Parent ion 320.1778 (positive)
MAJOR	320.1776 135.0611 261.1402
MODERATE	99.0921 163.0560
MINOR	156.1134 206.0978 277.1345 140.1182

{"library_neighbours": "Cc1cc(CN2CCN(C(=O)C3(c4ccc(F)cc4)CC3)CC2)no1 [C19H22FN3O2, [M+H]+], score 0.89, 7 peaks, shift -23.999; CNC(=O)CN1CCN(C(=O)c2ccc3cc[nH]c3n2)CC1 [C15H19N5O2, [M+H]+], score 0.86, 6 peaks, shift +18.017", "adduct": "[M+H]+", "formula": "C17H22FN3O2", "smiles": "CNC(=O)CN1CCN(C(=O)C2(c3ccc(F)cc3)CC2)CC1", "instrument": "Bruker timsTOF Pro 2", "collision_energy": "20 eV", "ccs": "178.3"}
